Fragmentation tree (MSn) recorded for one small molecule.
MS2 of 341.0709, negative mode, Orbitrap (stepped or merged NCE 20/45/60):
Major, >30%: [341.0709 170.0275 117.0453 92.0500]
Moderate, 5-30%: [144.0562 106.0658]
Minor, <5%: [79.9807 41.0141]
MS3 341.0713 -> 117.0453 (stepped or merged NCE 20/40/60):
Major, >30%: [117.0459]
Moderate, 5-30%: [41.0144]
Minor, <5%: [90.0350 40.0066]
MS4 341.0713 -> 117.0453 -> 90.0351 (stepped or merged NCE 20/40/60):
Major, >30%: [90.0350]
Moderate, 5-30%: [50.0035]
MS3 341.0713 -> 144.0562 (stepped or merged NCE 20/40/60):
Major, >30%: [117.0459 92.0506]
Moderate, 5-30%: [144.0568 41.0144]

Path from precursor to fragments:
C16H13N4O3S- -(C8H7NO3S)-> C8H6N3-
What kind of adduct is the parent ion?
[M-H]-
What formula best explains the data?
C16H14N4O3S
Tentative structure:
Cc1ccc(S(=O)(=O)NC(=O)c2cnn(-c3ccccc3)n2)cc1
